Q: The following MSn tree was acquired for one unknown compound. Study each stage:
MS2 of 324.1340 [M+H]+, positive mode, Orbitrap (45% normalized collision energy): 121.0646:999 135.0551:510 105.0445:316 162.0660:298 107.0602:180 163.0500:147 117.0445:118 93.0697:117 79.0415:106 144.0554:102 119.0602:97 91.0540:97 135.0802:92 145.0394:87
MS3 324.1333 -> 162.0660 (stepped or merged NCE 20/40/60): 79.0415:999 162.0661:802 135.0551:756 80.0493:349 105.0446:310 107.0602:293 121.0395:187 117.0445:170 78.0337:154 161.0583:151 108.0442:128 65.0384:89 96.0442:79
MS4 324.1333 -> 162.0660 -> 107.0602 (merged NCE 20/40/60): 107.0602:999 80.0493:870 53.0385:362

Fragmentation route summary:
C18H18N3O3+ -(C10H10O2)-> C8H8N3O+ -(C2HNO)-> C6H7N2+
{"formula": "C18H17N3O3", "smiles": "c1ccc(OC)c(CCC(=O)Nc2cc(-c3cccnc3)no2)c1", "name": "3-(2-METHOXYPHENYL)-N-[3-(PYRIDIN-3-YL)-1,2-OXAZOL-5-YL]PROPANAMIDE"}
